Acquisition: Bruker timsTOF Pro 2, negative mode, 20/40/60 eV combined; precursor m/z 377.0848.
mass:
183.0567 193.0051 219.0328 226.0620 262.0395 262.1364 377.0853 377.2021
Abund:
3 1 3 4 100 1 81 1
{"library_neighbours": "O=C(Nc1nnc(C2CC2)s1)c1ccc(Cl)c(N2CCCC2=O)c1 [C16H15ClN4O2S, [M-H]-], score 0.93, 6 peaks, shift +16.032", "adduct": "[M-H]-", "candidate_formulas": "C17H19ClN4O2S (+0.9 ppm), C12H11FN10O4 (-7.4 ppm), C20H21ClFO2P (-8.2 ppm); 159 CHNOPSFCl formulas within 10 ppm", "formula": "C17H19ClN4O2S", "fragments": "219.0328 C11H8ClN2O-", "smiles": "CCCCc1nnc(NC(=O)c2ccc(Cl)c(N3CCCC3=O)c2)s1"}
